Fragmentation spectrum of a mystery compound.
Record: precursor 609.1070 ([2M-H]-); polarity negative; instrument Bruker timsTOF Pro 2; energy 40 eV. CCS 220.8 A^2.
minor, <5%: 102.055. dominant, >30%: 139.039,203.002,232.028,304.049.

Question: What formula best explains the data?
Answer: C11H15NO7S
Question: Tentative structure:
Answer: COC(=O)c1cc(S(=O)(=O)N(C)C(C)C(=O)O)oc1C
Question: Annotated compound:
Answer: (2S)-2-[N-methyl-4-(methoxycarbonyl)-5-methylfuran-2-sulfonamido]propanoic acid
